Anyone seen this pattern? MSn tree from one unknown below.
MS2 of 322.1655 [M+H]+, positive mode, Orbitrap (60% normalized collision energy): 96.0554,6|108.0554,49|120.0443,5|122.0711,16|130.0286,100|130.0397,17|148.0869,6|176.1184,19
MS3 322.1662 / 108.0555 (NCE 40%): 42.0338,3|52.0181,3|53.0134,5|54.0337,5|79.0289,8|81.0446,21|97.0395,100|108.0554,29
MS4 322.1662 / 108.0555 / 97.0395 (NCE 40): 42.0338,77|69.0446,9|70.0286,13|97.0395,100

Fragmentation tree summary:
C18H20N5O+, minus C13H14N2O gives C5H6N3+
Which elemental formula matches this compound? C18H19N5O. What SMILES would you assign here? N#Cc1ccc(C(=O)NCC2CCN(c3ncccn3)CC2)cc1.
